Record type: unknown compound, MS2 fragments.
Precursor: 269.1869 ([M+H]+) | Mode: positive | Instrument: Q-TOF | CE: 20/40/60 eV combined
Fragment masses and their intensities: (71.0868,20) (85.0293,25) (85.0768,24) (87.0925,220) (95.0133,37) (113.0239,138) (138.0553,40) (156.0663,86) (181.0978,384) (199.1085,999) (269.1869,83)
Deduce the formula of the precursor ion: C14H25N2O3+. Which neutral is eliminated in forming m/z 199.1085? C5H10. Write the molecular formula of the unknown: C14H24N2O3. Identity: 2-[4-(2-methylbutan-2-yl)piperazine-1-carbonyl]cyclopropane-1-carboxylic acid. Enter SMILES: CCC(C)(C)N1CCN(C(=O)C2CC2C(=O)O)CC1.
